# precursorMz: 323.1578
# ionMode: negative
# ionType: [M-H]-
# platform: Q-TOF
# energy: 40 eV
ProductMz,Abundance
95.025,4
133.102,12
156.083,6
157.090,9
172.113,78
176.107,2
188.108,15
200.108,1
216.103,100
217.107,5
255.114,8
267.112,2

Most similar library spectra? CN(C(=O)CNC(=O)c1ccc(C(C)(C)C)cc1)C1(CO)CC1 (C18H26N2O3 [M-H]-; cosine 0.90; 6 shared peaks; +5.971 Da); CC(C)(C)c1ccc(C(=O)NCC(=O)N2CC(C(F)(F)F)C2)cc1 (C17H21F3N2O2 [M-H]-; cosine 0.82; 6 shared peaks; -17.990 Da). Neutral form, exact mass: 324.1649. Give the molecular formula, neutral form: C17H22F2N2O2. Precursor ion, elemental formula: C17H21F2N2O2-. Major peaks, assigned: 216.103 C13H14NO2-, 188.108 C12H14NO-, 172.113 C12H14N-. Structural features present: amide; benzene ring. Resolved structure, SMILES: CC(C)(C)c1ccc(C(=O)NCC(=O)N2CCC2C(F)F)cc1.
